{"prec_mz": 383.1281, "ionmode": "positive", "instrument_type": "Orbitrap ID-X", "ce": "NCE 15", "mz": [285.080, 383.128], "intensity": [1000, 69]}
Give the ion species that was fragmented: [M+H]+
What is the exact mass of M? 382.1212
Which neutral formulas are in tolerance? C12H25F3N2O4S2 (+0.1 ppm), C14H23FN2O7S (-0.5 ppm), C18H18N6O2S (-1.0 ppm), C23H23FS2 (-4.4 ppm); 74 CHNOPSFCl formulas within 5 ppm
Which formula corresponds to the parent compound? C18H18N6O2S
SMILES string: Cc1cc(NC(=O)CSc2nnc3c4ccccc4n(C(C)C)c3n2)no1
